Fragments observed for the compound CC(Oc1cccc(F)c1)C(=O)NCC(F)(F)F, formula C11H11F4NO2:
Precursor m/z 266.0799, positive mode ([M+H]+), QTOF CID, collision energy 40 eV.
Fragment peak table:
74.015 (4)
75.023 (8)
79.023 (10)
91.054 (25)
95.029 (79)
106.010 (100)
106.047 (18)
109.045 (43)
111.060 (30)
113.039 (4)
119.050 (17)
126.017 (19)
126.053 (35)
134.041 (4)
139.056 (62)
154.049 (9)
